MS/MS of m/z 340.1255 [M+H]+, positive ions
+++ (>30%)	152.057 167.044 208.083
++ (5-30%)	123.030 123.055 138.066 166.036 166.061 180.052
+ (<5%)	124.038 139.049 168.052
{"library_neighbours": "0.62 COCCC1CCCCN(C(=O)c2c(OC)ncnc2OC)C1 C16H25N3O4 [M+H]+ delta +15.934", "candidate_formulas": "C9H13F4N9O (+0.9 ppm), C13H17N5O6 (+1.0 ppm), C14H27ClNO2PS (-1.9 ppm), C12H12F3N9 (+4.3 ppm), C8H18ClF4N7O (-4.5 ppm); 34 CHNOPSFCl formulas within 5 ppm", "formula": "C13H17N5O6", "fragments": "208.083 C8H10N5O2+, 180.052 C6H6N5O2+, 168.052 C5H6N5O2+, 167.044 C5H5N5O2+, 166.036 C5H4N5O2+, 152.057 C5H6N5O+, 139.049 C4H5N5O+", "diagnostic_ions": "152.057 = protonated guanine", "rdbe": "8", "smiles": "C=CCn1c(=O)n(C2OC(CO)C(O)C2O)c2[nH]c(N)nc(=O)c21", "instrument": "Orbitrap ID-X", "collision_energy": "60% (normalized)"}
